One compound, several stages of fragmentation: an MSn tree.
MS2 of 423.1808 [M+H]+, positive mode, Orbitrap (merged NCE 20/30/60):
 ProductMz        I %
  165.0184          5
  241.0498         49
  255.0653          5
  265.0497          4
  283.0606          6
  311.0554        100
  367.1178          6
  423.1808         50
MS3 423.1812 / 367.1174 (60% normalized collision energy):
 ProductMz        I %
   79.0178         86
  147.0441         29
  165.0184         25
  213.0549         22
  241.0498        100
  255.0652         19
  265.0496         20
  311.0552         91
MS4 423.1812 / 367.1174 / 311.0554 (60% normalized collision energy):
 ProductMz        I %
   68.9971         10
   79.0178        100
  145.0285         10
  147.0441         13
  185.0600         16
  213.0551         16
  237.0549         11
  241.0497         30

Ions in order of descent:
C25H27O6+, minus C4H8 gives C21H19O6+, minus C4H8 gives C17H11O6+
Provide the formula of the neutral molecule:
C25H26O6
Output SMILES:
CC(C)=CCc1c(O)cc(O)c2c(=O)c(CC=C(C)C)c(-c3ccc(O)cc3O)oc12
Which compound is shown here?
Mulberrin
